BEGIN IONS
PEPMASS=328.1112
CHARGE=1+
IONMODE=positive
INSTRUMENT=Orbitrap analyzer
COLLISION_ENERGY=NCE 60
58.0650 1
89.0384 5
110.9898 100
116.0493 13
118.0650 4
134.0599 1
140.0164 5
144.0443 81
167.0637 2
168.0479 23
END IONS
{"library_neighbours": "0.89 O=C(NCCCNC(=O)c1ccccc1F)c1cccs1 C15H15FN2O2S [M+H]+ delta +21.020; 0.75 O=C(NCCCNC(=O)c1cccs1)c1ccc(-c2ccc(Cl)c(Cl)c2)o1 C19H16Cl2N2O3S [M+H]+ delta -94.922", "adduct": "[M+H]+", "neutral_mass": "327.1041", "formula": "C17H17N3O2S", "smiles": "O=C(NCCCNC(=O)c1cccs1)c1cc2ccccc2[nH]1"}
